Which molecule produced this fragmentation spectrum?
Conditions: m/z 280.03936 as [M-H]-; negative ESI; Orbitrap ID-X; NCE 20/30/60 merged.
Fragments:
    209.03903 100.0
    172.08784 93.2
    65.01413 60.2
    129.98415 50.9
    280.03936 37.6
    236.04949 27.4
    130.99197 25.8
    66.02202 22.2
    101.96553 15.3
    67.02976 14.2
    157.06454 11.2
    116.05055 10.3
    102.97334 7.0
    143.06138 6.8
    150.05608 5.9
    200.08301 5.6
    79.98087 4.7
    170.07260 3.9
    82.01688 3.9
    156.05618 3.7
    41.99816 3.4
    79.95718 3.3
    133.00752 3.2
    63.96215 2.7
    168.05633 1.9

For [M-H]- the neutral molecule weighs 280.03936 + 1.0073 = 281.0466.
Candidate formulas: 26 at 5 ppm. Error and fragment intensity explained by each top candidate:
C11H11N3O4S -1.4 ppm, 100%
C9H5F2N7O2 -2.3 ppm, 48%
C10H9FN5O2P -4.1 ppm, 51%
Flag: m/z 79.95718 has no C10H9FN5O2P-derived formula; C11H11N3O4S gives O3S-.
With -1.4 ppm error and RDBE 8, C11H11N3O4S fits the fragments better than the alternatives.
Consistent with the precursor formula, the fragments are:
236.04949 C10H10N3O2S-, loss of carbon dioxide (CO2)
150.05608 C8H8NO2-, loss of C3H2N2O2S
130.99197 C3H3N2O2S-, loss of C8H7NO2
129.98415 C3H2N2O2S-, loss of C8H8NO2
116.05055 C8H6N-, loss of C3H4N2O4S
79.95718 O3S-, loss of C11H10N3O
67.02976 C3H3N2-, loss of C8H7NO4S
66.02202 C3H2N2-, loss of C8H8NO4S
65.01413 C3HN2-, loss of C8H9NO4S
Fragment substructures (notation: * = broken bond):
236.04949 *c1ccccc1N(C)S(=O)(=O)c1cn[nH]c1
150.05608 *N(C)c1ccccc1C(=O)O
130.99197 *S(=O)(=O)c1cn[nH]c1
129.98415 *S(=O)(=O)c1cn[nH]c1
Confirmed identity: 2-(N-methyl-1H-pyrazole-4-sulfonamido)benzoic acid, C11H11N3O4S, CN(c1ccccc1C(=O)O)S(=O)(=O)c1cn[nH]c1
